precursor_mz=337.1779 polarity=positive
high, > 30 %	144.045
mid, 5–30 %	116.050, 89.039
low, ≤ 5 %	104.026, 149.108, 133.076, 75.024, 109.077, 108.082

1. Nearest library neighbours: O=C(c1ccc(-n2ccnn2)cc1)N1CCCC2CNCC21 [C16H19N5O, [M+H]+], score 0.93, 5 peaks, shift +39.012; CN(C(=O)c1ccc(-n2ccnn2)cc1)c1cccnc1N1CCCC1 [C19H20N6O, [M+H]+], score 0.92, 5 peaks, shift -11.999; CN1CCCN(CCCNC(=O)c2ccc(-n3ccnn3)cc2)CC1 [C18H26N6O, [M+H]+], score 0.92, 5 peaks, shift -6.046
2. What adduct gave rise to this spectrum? [M+H]+
3. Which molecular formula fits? C18H20N6O
4. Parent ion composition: C18H21N6O+
5. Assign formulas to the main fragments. 149.108 C9H13N2+, 144.045 C9H6NO+, 116.050 C8H6N+, 89.039 C7H5+
6. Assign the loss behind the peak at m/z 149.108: C9H8N4O
7. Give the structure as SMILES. Cc1n[nH]c(C)c1C1CCCN1C(=O)c1ccc(-n2ccnn2)cc1
8. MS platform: Bruker timsTOF Pro 2
9. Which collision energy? 40 eV
10. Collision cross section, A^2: 186.2
